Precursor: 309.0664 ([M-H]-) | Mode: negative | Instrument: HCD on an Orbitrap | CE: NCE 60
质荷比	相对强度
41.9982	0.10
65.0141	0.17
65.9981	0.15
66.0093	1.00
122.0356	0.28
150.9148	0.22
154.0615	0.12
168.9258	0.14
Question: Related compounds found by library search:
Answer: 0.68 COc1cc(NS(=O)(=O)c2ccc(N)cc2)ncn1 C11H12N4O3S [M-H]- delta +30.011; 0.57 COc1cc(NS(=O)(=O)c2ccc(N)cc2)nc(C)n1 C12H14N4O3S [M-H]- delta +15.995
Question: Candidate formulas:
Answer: C12H14N4O4S (+0.3 ppm), C7H17F2N2O7P (-1.5 ppm), C20H10N2O2 (-1.8 ppm), C9H18ClF3N2O2S (+2.3 ppm), C11H18O8S (+4.6 ppm); 34 CHNOPSFCl formulas within 5 ppm
Question: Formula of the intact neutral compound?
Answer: C12H14N4O4S
Question: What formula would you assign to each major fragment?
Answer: 154.0615 C6H8N3O2-, 122.0356 C5H4N3O-
Question: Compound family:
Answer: Benzenoids > Benzene and substituted derivatives > Benzenesulfonamides
Question: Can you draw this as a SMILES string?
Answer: COc1cc(NS(=O)(=O)c2ccc(N)cc2)nc(OC)n1
Question: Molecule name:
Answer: sulfadimethoxine
